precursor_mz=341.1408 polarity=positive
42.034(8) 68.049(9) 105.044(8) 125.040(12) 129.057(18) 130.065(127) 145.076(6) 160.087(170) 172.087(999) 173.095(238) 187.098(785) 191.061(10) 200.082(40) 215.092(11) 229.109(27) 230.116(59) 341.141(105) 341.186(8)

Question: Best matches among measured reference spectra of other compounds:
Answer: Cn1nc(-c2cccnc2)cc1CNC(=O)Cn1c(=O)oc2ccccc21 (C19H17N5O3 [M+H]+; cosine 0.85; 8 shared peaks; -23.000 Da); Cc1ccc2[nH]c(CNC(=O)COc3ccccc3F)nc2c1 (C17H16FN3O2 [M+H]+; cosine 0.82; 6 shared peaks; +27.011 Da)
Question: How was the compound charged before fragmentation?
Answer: [M+H]+
Question: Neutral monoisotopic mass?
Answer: 340.1336
Question: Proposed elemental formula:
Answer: C18H17FN4O2
Question: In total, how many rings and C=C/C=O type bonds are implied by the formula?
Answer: 12
Question: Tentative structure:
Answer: Cn1nc(-c2ccccn2)cc1CNC(=O)COc1ccccc1F
Question: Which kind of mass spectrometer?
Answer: Orbitrap ID-X
Question: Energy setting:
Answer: NCE 45
